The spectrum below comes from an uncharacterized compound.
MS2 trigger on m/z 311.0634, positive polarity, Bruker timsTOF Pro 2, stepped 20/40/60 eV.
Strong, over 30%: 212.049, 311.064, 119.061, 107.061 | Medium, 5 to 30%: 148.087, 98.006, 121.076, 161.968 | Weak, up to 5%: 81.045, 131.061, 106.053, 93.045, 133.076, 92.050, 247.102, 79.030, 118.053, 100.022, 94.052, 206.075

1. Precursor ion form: [M+H]+
2. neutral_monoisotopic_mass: 310.0558
3. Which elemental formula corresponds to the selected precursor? C12H15N4O2S2+
4. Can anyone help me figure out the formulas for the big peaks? 212.049 C8H10N3O2S+, 148.087 C8H10N3+, 119.061 C7H7N2+, 107.061 C6H7N2+, 98.006 C4H4NS+
5. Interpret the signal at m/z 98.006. C4H4NS+
6. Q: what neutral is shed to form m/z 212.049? C4H5NS
7. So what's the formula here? C12H14N4O2S2
8. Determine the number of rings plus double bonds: 8
9. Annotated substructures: sulfonamide, pyrrolidine, thiazole
10. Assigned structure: Cc1ncc(S(=O)(=O)N2CCC(c3cnccn3)C2)s1
